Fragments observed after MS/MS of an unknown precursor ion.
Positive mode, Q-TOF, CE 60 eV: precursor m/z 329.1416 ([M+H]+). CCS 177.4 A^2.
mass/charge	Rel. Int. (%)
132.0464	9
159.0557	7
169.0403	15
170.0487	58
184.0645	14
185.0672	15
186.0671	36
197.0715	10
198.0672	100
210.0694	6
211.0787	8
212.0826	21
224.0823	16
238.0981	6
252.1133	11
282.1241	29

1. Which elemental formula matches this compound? C17H17FN4O2
2. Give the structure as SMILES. NC(=O)C(F)C1CCN(c2ncnc3c2oc2ccccc23)CC1
